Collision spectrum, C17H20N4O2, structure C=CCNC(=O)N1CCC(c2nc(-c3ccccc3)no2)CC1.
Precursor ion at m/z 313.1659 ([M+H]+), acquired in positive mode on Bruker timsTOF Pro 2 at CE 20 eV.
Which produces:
84.081 2 C5H10N+
110.061 2 C6H8NO+
112.076 13 C6H10NO+
145.040 59 C8H5N2O+
186.067 5
228.114 21 C13H14N3O+
230.130 33 C13H16N3O+
256.109 100 C14H14N3O2+
313.167 16 C17H21N4O2+
